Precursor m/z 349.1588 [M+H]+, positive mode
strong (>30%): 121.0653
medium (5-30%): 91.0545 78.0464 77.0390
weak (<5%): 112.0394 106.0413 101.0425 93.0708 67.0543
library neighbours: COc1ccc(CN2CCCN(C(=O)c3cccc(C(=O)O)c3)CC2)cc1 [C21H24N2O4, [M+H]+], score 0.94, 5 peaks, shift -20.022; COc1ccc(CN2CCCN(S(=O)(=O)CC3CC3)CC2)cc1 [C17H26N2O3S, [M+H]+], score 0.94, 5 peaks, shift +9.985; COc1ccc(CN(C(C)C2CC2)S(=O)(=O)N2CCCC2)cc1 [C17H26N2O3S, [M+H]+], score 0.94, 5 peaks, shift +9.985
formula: C18H24N2O3S
precursor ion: C18H25N2O3S+
fragments: 121.0653 C8H9O+, 106.0413 C7H6O+, 101.0425 C5H9S+, 91.0545 C7H7+, 78.0464 C6H6+, 77.0390 C6H5+
smiles: COc1ccc(CN2CC(C(=O)NC3CCSCC3)CC2=O)cc1
instrument: Bruker timsTOF Pro 2
collision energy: 60 eV
ccs: 190.2
